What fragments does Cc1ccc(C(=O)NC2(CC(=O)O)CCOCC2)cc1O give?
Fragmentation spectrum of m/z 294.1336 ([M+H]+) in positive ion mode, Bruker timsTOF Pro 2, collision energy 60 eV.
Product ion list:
moz:71.050 | h:2; moz:77.039 | h:100; moz:79.055 | h:38; moz:81.070 | h:3; moz:83.050 | h:3; moz:91.055 | h:15; moz:94.042 | h:8; moz:107.050 | h:42; moz:109.065 | h:13; moz:135.044 | h:23
Ion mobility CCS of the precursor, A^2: 167.2
